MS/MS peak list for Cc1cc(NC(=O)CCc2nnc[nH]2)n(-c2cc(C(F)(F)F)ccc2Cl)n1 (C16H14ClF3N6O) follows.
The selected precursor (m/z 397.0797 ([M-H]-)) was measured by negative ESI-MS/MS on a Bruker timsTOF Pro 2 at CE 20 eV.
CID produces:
[238.0600, 1.00] = C11H7F3N3-, [397.0802, 0.33] = C16H13ClF3N6O-, [361.1038, 0.22] = C16H12F3N6O-, [341.0982, 0.16] = C16H11F2N6O-, [321.0905, 0.03] = C16H10FN6O-, [122.0354, 0.02] = C5H4N3O-
